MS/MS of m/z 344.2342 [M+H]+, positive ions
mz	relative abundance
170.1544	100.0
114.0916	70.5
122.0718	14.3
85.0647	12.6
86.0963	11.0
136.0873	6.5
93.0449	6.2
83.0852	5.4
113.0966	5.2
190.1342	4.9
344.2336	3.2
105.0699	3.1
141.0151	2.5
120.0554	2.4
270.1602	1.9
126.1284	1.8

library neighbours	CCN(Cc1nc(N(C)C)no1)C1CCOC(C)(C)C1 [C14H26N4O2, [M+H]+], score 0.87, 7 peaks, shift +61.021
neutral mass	343.2260
candidate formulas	C10H30FN9OS (-2.6 ppm), C20H29N3O2 (+2.8 ppm), C10H27F2N9O2 (+3.9 ppm), C17H33ClF3N (+4.5 ppm), C18H28F3N3 (+9.9 ppm); 20 CHNOPSFCl formulas within 10 ppm
formula	C20H29N3O2
precursor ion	C20H30N3O2+
fragments	170.1544 C10H20NO+; 122.0718 C6H8N3+; 114.0916 C6H12NO+; 86.0963 C5H12N+; 85.0647 C5H9O+
smiles	CCN(Cc1nc(Cc2ccccc2C)no1)C1CCOC(C)(C)C1
instrument	Bruker timsTOF Pro 2
collision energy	20/40/60 eV combined
ccs	184.1
